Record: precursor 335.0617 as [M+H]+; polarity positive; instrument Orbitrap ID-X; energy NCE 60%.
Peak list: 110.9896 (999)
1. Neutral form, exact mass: 334.0543
2. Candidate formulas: C8H17Cl2FN6OS (-0.4 ppm), C16H15ClN2O2S (+0.4 ppm), C9H14F3N2O6P (+0.8 ppm), C15H15N2O3PS (+1.0 ppm), C12H8F2N8S (-4.9 ppm); 54 CHNOPSFCl formulas within 5 ppm
3. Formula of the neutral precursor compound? C16H15ClN2O2S
4. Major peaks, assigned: 110.9896 C5H3OS+
5. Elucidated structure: O=C(NCC1CC(=O)N(c2ccc(Cl)cc2)C1)c1cccs1
